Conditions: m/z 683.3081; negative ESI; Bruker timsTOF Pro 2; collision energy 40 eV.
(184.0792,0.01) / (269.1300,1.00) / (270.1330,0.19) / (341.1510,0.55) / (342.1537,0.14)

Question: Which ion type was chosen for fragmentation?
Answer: [2M-H]-
Question: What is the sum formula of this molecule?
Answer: C19H22N2O4
Question: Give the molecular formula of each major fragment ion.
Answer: 341.1510 C19H21N2O4-; 269.1300 C16H17N2O2-
Question: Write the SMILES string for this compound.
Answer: CC(C)N(CCC(=O)O)C(=O)c1ccc(OCc2ccccc2)nc1
